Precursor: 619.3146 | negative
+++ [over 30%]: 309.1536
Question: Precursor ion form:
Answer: [2M-H]-
Question: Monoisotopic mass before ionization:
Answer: 310.1605
Question: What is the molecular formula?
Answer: C15H20F2N4O
Question: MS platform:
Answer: Bruker timsTOF Pro 2
Question: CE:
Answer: 20 eV
Question: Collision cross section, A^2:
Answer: 241.1
